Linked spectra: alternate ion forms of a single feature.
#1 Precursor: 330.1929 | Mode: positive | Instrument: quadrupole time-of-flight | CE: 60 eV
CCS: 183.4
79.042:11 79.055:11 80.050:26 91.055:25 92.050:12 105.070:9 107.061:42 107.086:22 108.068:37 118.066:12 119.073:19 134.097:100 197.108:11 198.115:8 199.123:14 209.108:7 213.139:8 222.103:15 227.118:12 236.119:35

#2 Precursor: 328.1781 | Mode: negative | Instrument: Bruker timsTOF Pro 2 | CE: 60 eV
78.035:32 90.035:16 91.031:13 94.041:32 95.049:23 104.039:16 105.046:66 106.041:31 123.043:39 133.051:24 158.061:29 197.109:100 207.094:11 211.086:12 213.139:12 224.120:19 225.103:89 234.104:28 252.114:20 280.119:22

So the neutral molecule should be 329.1856 from 330.1929 as [M+H]+, 329.1854 from 328.1781 as [M-H]-.
Question: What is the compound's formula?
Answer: C17H23N5O2
Question: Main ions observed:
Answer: from the [M-H]- precursor, 225.103 C14H13N2O-, 197.109 C13H13N2-, 105.046 C6H5N2-, 94.041 C4H4N3-, 78.035 C5H4N-
Question: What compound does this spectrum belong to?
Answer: 5-tert-butyl-2-[(3S,4S)-3-methoxy-4-(1H-1,2,3-triazol-4-yl)pyrrolidine-1-carbonyl]pyridine
Question: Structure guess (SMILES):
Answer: C1C(c2c[nH]nn2)C(OC)CN1C(=O)c1ccc(C(C)(C)C)cn1
